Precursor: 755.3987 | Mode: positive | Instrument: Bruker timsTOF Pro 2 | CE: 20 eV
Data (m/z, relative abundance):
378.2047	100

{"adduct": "[2M+H]+", "formula": "C20H23N7O", "precursor_ion": "C40H47N14O2+", "fragments": "378.2047 C20H24N7O+"}
